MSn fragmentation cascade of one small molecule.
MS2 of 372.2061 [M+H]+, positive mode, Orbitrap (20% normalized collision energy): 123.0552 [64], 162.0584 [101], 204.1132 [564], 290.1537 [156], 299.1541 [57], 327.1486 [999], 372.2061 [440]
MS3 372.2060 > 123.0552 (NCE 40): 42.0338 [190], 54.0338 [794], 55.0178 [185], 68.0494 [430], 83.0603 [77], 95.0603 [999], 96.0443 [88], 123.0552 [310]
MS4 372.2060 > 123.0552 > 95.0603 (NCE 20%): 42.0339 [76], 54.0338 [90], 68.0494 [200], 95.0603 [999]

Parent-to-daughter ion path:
C16H30N5O3S+ -(C10H23N3O2S)-> C6H7N2O+ -(CO)-> C5H7N2+
Formula	C16H29N5O3S
Smiles	CCN(C1CCN(C(=O)C(c2cncn2C)N(C)C)CC1)S(C)(=O)=O
